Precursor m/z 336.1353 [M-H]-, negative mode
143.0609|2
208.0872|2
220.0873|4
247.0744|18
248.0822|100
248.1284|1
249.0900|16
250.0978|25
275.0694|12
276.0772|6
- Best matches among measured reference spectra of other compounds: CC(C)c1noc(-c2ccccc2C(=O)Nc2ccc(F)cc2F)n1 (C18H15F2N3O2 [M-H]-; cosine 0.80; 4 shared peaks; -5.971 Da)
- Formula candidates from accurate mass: C19H19N3O3 (-0.2 ppm), C7H19F4N9S (+1.6 ppm), C14H20ClN7O (+2.3 ppm), C12H25ClN5O2P (-2.6 ppm), C14H19F4N3O2 (+3.7 ppm); 24 CHNOPSFCl formulas within 5 ppm
- Write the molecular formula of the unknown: C19H19N3O3
- Composition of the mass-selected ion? C19H18N3O3-
- What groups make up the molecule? ester; phenol; aniline nitrogen; benzene ring; pyridine
- Name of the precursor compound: PROPAN-2-YL 4-[(4-HYDROXYPHENYL)AMINO]-7-METHYL-1,8-NAPHTHYRIDINE-3-CARBOXYLATE
- SMILES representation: N(c1ccc(O)cc1)c1c(C(=O)OC(C)C)cnc2nc(C)ccc12
- Instrument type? Orbitrap ID-X
- Which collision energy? NCE 60
